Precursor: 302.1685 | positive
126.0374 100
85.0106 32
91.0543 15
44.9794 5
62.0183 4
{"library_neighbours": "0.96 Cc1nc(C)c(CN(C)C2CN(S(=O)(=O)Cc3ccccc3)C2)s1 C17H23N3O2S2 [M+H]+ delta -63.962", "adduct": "[M+H]+", "candidate_formulas": "C17H23N3S (-0.2 ppm), C16H25ClFNO (+1.2 ppm), C13H26ClF2NO2 (-2.6 ppm), C14H24FN3OS (-3.9 ppm); 11 CHNOPSFCl formulas within 5 ppm", "formula": "C17H23N3S", "fragments": "126.0374 C6H8NS+; 91.0543 C7H7+", "diagnostic_ions": "91.0543 = benzyl/tropylium", "rdbe": "8", "groups": "tertiary amine; benzene ring; piperazine; thiazole", "smiles": "Cc1nc(C)c(CN2CCN(Cc3ccccc3)CC2)s1", "instrument": "Orbitrap ID-X", "collision_energy": "NCE 60"}
